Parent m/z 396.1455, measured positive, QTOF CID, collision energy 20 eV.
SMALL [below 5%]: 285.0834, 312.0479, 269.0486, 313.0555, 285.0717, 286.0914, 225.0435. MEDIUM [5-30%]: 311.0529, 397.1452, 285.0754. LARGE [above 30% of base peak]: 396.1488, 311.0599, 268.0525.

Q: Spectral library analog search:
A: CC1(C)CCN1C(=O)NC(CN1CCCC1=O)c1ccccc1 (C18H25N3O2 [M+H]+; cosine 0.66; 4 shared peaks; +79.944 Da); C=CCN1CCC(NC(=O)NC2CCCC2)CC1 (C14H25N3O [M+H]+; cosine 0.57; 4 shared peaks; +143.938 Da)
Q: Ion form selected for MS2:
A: [M+Na]+
Q: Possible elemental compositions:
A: C15H29F2NO3S2 (+1.6 ppm), C14H28FNO7S (-2.1 ppm), C18H23N5O2S (-2.6 ppm), C16H22F3N5S (+4.0 ppm), C14H26ClF2N3O4 (-4.6 ppm); 73 CHNOPSFCl formulas within 10 ppm
Q: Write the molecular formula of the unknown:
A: C18H23N5O2S
Q: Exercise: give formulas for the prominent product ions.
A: 311.0599 C15H11N4O2S+; 269.0486 C13H9N4OS+; 268.0525 C12H11N3NaOS+
Q: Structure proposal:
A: CCc1ccc(-c2nnc(SCC(=O)NC(=O)NC3CCCC3)[nH]2)cc1
